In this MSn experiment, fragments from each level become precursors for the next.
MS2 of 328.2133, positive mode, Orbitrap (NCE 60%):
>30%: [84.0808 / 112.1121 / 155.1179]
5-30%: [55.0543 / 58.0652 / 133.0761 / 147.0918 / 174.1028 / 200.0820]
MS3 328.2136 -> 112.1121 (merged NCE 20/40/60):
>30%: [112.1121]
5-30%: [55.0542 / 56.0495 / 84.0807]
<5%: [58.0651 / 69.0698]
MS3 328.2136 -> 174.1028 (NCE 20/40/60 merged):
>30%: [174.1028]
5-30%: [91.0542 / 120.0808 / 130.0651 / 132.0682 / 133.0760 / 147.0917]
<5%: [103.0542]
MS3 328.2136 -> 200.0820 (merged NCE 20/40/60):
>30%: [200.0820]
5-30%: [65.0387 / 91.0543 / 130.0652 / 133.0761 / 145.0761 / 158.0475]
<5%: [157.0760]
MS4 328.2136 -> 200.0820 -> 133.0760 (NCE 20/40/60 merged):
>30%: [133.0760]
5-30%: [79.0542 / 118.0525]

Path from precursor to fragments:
C18H26N5O+ -(C11H12N4O)-> C7H14N+
C18H26N5O+ -(C8H14N2O)-> C10H12N3+
C18H26N5O+ -(C7H16N2)-> C11H10N3O+
Which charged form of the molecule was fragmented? [M+H]+
Elemental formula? C18H25N5O
Proposed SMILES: CCN1CCC(NC(=O)Nc2ccnn2-c2ccccc2C)CC1
